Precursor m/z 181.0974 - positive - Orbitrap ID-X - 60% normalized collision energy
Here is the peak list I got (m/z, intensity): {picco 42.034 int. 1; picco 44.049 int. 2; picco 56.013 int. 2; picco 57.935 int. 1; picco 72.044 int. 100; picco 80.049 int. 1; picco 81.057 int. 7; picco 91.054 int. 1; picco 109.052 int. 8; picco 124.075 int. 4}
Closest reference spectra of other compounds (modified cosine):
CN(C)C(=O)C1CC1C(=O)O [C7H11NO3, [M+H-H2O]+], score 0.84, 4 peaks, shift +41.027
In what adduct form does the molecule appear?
[M]+
Elemental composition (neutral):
C9H13N2O2+
Major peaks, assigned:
109.052 C6H7NO+; 81.057 C5H7N+; 72.044 C3H6NO+
Structure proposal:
CN(C)C(=O)Oc1ccc[n+](C)c1
Known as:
pyridostigmine
